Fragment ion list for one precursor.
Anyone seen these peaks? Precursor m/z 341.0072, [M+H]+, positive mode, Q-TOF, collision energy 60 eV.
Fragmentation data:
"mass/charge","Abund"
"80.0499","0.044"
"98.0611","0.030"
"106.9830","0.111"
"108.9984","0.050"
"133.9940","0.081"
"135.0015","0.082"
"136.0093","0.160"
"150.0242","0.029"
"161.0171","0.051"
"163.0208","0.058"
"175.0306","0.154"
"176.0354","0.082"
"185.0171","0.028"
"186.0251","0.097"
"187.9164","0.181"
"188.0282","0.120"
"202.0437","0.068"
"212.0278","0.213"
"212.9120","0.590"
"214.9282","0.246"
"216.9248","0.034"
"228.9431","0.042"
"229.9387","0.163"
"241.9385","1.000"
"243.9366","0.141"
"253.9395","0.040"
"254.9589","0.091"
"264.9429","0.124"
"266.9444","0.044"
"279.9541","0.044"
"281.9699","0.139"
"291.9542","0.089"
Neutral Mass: 339.9993
Precursor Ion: C12H14BrN4OS+
Fragments: 241.9385 C7H5BrN3S+, 214.9282 C6H4BrN2S+, 212.9120 C6H2BrN2S+
Formula: C12H13BrN4OS
Rdbe: 8
Groups: amide, aniline nitrogen, pyrrolidine, thiophene, pyrimidine, aryl bromide
Smiles: c12sc(Br)cc1ncnc2N1CCC(C(=O)NC)C1
